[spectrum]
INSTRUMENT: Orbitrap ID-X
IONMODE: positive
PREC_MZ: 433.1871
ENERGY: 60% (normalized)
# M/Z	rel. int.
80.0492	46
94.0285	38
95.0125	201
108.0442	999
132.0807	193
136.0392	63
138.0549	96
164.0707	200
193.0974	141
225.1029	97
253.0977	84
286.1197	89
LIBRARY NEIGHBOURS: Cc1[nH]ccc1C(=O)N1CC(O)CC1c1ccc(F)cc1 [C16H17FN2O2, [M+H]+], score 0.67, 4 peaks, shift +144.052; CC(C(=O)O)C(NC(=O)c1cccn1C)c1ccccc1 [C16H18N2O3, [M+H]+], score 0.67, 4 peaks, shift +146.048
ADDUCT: [M+H]+
FORMULA: C24H24N4O4
FRAGMENTS: 164.0707 C9H10NO2+, 108.0442 C6H6NO+, 95.0125 C5H3O2+
SMILES: O=C(c1ccco1)N1CCN(C(=O)c2cccn2CC(=O)N2CCc3ccccc32)CC1
